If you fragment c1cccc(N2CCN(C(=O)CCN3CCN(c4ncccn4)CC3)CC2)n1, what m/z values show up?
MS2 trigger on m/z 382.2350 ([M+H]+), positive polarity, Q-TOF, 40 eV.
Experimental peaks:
{177.1144, 100%};
{162.0907, 5%};
{148.0879, 37%};
{122.0722, 30%};
{96.0564, 4%};
{82.0655, 5%}
CCS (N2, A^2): 198.7
